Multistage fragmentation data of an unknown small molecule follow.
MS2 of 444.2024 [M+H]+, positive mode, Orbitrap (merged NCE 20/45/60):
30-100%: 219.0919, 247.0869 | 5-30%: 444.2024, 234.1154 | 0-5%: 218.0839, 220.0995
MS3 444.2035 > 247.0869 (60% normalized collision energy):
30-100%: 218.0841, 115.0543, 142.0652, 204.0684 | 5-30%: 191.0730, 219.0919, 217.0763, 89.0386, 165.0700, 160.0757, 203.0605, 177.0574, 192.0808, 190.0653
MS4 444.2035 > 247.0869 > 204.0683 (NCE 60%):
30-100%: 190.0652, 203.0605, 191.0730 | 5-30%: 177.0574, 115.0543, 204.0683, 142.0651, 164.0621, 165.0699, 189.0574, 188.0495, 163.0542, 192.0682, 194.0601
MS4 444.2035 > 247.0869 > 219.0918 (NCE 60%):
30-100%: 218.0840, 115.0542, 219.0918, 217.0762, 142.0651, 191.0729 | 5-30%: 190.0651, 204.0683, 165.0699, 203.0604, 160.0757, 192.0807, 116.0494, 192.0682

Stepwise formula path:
C25H26N5O3+ -(C9H15N3O2)-> C16H11N2O+ -(C2H3O)-> C14H8N2+
C25H26N5O3+ -(C9H15N3O2)-> C16H11N2O+ -(CO)-> C15H11N2+
Formula	C25H25N5O3
Smiles	Cc1ccc2nc(-c3cccnc3)cc(C(=O)N3CCCC3CC3(C)NC(=O)NC3=O)c2c1
